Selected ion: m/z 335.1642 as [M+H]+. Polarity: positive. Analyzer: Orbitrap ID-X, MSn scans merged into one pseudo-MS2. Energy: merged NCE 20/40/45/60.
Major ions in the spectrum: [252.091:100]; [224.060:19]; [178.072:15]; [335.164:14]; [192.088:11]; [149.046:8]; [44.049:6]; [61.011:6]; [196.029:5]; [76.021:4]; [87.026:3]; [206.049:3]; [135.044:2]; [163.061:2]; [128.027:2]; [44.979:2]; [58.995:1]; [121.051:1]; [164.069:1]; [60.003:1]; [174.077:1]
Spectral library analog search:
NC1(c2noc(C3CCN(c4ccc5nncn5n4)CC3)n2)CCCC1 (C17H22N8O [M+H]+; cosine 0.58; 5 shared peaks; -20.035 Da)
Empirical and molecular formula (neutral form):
C15H22N6OS
Best-matching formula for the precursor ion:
C15H23N6OS+
Fragment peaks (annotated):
87.026 C4H7S+; 76.021 C2H6NS+; 61.011 C2H5S+; 44.049 C2H6N+
Substructure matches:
amide; thioether; pyrazole; pyrimidine
Q: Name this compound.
N,N-DIETHYL-1-METHYL-4-(THIOMORPHOLIN-4-YL)-1H-PYRAZOLO[3,4-D]PYRIMIDINE-6-CARBOXAMIDE
Structural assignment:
CCN(CC)C(=O)c1nc(N2CCSCC2)c2cnn(C)c2n1
